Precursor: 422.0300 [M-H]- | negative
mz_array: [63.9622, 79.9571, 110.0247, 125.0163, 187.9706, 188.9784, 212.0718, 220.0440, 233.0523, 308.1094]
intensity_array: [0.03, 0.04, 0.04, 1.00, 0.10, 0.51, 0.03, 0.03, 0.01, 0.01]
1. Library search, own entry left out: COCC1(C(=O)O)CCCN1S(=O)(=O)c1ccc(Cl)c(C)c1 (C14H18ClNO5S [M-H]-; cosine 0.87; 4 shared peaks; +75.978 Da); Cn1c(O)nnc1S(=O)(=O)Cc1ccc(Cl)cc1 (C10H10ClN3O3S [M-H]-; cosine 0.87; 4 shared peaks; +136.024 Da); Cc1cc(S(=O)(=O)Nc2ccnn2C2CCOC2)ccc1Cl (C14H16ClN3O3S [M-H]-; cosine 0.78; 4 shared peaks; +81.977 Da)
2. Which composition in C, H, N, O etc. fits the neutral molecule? C19H18ClNO4S2
3. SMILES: O=C(NCCc1cccs1)c1ccc(CS(=O)(=O)Cc2ccccc2Cl)o1
4. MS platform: Orbitrap ID-X
5. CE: NCE 30
